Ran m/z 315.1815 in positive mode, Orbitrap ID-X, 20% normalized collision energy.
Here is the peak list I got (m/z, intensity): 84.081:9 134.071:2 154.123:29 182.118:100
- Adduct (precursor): [M+H]+
- Which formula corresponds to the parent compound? C17H22N4O2
- Give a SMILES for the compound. CCCC(=O)N1CCCCC1C(=O)Nc1nc2ccccc2[nH]1
